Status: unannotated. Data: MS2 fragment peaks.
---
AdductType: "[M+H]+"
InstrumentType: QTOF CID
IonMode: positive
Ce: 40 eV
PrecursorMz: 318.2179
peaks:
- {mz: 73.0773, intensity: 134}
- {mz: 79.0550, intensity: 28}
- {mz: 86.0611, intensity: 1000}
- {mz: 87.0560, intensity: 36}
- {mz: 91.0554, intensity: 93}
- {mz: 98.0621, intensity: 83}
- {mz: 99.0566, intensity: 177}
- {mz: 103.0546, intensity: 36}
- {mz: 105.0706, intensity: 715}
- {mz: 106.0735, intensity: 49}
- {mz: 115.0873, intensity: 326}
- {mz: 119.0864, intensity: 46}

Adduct [M+H]+ -> M = 318.2179 - 1.0073 = 317.2106 Da
Q: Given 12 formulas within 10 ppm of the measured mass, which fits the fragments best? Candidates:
C18H27N3O2 +0.9 ppm, 44%
C11H27N9S -1.2 ppm, 29%
C11H24FN9O +5.8 ppm, 42%
C14H23N9 +9.4 ppm, 30%
Fragment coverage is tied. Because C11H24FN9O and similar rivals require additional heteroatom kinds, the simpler C18H27N3O2 is chosen (+0.9 ppm; RDBE 7).
Identify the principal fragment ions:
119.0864 C9H11+, loss of C9H17N3O2
115.0873 C5H11N2O+, loss of C13H17NO
105.0706 C8H9+, loss of C10H19N3O2
103.0546 C8H7+, loss of C10H21N3O2
99.0566 C4H7N2O+, loss of C14H21NO
98.0621 C5H8NO+, loss of C13H20N2O
87.0560 C3H7N2O+, loss of C15H21NO
86.0611 C4H8NO+, loss of C14H20N2O
73.0773 C3H9N2+, loss of C15H19NO2
Possible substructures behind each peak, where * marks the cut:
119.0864 *C(C)(C)c1ccccc1
115.0873 *N1CCNC(=O)CC1
98.0621 *CCNC(=O)CC*
Identified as N-(2-methyl-2-phenylpentan-3-yl)-5-oxo-1,4-diazepane-1-carboxamide (C18H27N3O2); SMILES: CCC(NC(=O)N1CCNC(=O)CC1)C(C)(C)c1ccccc1
